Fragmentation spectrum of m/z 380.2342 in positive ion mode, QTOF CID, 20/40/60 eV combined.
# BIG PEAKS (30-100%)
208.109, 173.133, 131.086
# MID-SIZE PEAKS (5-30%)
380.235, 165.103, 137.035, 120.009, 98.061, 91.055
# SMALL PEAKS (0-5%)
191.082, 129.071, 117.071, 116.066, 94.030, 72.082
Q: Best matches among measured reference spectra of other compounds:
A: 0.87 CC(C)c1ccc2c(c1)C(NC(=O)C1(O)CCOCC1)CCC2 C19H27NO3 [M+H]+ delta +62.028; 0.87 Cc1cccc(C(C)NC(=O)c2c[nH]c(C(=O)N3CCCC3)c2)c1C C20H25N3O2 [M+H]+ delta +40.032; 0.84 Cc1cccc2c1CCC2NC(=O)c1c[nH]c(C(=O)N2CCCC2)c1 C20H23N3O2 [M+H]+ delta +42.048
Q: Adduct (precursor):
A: [M+H]+
Q: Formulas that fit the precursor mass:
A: C20H30FN3O3 (-0.5 ppm), C23H29N3O2 (+2.5 ppm), C13H27F2N9O2 (+3.5 ppm), C18H27F2N7 (-7.1 ppm); 35 CHNOPSFCl formulas within 10 ppm
Q: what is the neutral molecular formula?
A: C23H29N3O2
Q: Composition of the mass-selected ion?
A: C23H30N3O2+
Q: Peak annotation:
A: 208.109 C10H14N3O2+, 173.133 C13H17+, 165.103 C9H13N2O+, 137.035 C6H5N2O2+, 131.086 C10H11+, 120.009 C6H2NO2+, 98.061 C5H8NO+, 91.055 C7H7+
Q: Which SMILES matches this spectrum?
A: CC(C)c1ccc2c(c1)C(NC(=O)c1c[nH]c(C(=O)N3CCCC3)c1)CCC2
